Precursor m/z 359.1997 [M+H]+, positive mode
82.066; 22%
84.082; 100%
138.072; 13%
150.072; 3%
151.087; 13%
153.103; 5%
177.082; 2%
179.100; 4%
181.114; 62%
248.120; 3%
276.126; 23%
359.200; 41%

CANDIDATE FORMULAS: C18H23FN6O (+1.9 ppm), C16H28FN4O2P (-2.7 ppm), C13H26N8O2S (+6.9 ppm); 52 CHNOPSFCl formulas within 10 ppm
FORMULA: C18H23FN6O
FRAGMENTS: 276.126 C13H15FN5O+; 181.114 C10H14FN2+; 179.100 C10H12FN2+; 150.072 C9H9FN+; 138.072 C8H9FN+; 84.082 C5H10N+; 82.066 C5H8N+
SMILES: O=C(c1cn(C2CCNCC2)nn1)N1CCN(c2ccc(F)cc2)CC1
NAME: 1-(4-fluorophenyl)-4-[1-(piperidin-4-yl)-1H-1,2,3-triazole-4-carbonyl]piperazine
INSTRUMENT: Bruker timsTOF Pro 2
COLLISION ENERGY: 20/40/60 eV combined
CCS: 192.9
